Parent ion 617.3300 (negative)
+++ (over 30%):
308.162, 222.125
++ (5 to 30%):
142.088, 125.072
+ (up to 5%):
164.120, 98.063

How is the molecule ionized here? [2M-H]-. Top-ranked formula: C15H23N3O4. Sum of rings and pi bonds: 6. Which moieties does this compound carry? carboxylic acid; amide; pyrazole. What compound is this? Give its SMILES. Cc1nn(C)c(C)c1OCC(=O)N(CC(C)C(=O)O)C1CC1. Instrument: Bruker timsTOF Pro 2. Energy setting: 20/40/60 eV combined. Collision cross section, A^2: 239.1.
